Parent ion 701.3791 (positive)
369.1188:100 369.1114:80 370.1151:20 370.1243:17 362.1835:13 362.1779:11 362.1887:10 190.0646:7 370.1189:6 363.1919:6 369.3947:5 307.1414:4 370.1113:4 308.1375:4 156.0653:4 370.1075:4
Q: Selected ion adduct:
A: [2M+Na]+
Q: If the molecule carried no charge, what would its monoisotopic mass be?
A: 339.1947
Q: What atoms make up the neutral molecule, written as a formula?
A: C20H25N3O2
Q: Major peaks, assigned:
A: 362.1835 C20H25N3NaO2+, 308.1375 C16H19N3NaO2+
Q: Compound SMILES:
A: CC(c1cccnc1)N(C)C(=O)NCc1ccccc1OCC1CC1
Q: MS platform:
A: Bruker timsTOF Pro 2
Q: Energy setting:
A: 60 eV
Q: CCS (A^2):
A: 248.3
